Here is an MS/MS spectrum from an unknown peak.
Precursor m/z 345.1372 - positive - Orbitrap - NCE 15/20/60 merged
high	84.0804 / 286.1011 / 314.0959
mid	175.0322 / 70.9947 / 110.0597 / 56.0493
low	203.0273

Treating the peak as [M+H]+ leaves a neutral of 345.1372 - 1.0073 = 344.1299 Da.
36 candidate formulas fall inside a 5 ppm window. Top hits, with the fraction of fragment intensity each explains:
C12H21ClN8S +0.2 ppm, 98%
C17H20N4O2S -2.2 ppm, 100%
C11H19F3N4O5 -2.4 ppm, 97%
The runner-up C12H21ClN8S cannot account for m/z 110.0597, which C17H20N4O2S explains as C6H8NO+.
Fragment-based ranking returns C17H20N4O2S; error = -2.2 ppm, RDBE = 10.
Interpretation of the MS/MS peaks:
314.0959 C16H16N3O2S+, loss of methylamine (CH5N)
286.1011 C15H16N3OS+, loss of C2H5NO
203.0273 C10H7N2OS+, loss of C7H14N2O
175.0322 C9H7N2S+, loss of C8H14N2O2
110.0597 C6H8NO+, loss of C11H13N3OS
84.0804 C5H10N+, loss of C12H11N3O2S; tetrahydropyridinium (piperidine type)
56.0493 C3H6N+, loss of C14H15N3O2S
For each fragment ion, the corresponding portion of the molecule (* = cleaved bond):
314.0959 *C(=O)C1CCCCN1C(=O)Cc1csc(-c2cccnc2)n1
286.1011 *C1CCCCN1C(=O)Cc1csc(-c2cccnc2)n1
203.0273 *C(=O)Cc1csc(-c2cccnc2)n1
175.0322 *Cc1csc(-c2cccnc2)n1
Verdict: C1(C(=O)NC)CCCCN1C(=O)Cc1csc(-c2cccnc2)n1 (formula C17H20N4O2S).
